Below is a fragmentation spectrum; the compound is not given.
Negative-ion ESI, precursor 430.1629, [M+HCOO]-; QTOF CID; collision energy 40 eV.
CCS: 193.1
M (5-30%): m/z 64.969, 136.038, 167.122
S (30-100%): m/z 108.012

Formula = C15H26F3N3O3S
Smiles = CC1(C)CC(CNC(=O)N2CC(C(F)(F)F)C(S(=O)(=O)N(C)C)C2)C1
